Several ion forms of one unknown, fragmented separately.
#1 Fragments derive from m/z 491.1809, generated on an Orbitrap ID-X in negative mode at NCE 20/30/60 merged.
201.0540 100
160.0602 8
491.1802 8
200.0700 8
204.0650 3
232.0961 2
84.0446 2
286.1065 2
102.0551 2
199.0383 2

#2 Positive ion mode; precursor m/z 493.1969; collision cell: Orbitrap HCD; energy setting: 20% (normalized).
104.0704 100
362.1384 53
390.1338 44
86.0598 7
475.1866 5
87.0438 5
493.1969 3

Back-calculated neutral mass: 492.1882 from 491.1809 as [M-H]-; 492.1896 from 493.1969 as [M+H]+.
1. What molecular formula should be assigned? C27H28N2O7
2. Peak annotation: from the [M-H]- precursor, 204.0650 C11H10NO3-, 201.0540 C12H9O3-, 200.0700 C12H10NO2-
3. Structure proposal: O=C(O)CCCNC(=O)C(Cc1ccccc1)NC(=O)COc1ccc2c3c(c(=O)oc2c1)CCC3
